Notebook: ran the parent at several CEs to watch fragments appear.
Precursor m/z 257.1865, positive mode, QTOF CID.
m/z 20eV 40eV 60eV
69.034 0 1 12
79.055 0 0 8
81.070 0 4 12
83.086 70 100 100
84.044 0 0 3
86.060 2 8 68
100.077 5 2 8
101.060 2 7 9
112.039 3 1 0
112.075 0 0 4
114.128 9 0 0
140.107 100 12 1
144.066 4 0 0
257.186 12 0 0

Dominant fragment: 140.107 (C8H14NO+) at low energy, 83.086 (C6H11+) at high energy.
Adduct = [M+H]+
Fragments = 140.107 C8H14NO+; 86.060 C4H8NO+; 83.086 C6H11+; 81.070 C6H9+; 69.034 C4H5O+
Formula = C13H24N2O3
Smiles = C(CCNC(=O)N(C)C1CCCCC1)C(=O)OC
